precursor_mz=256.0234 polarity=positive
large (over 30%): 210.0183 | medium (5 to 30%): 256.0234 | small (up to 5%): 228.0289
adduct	[M+H]+
candidate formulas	C6H8ClF2N5S (+1.7 ppm), C11H7F2NO2S (-1.7 ppm), C14H6FNOS (+2.8 ppm); 10 CHNOPSFCl formulas within 5 ppm
formula	C11H7F2NO2S
fragments	228.0289 C10H8F2NOS+; 210.0183 C10H6F2NS+
groups	carboxylic acid, benzene ring, thiazole, aryl fluoride
smiles	c1(-c2nc(CC(=O)O)cs2)ccc(F)c(F)c1
instrument	Orbitrap ID-X
collision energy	NCE 20%
